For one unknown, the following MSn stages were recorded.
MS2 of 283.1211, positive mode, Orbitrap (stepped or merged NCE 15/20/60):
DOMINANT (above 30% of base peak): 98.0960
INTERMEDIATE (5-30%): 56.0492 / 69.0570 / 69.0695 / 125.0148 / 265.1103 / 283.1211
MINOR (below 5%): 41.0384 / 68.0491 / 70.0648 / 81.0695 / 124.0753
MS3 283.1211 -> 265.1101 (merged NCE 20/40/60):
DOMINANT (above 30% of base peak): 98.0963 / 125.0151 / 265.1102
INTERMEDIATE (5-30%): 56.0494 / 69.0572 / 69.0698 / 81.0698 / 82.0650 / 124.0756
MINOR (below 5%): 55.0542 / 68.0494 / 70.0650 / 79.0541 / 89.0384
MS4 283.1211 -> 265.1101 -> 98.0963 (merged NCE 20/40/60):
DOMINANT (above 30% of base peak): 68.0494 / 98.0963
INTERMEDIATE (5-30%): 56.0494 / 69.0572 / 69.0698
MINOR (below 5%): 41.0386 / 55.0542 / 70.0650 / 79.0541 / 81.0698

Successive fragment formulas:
C14H20ClN2O2+ -(H2O)-> C14H18ClN2O+ -(C8H6ClNO)-> C6H12N+
What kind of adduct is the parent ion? [M+H]+. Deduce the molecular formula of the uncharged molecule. C14H19ClN2O2. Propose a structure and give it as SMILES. CCC1(O)CCN(C(=O)NCc2cccc(Cl)c2)C1.
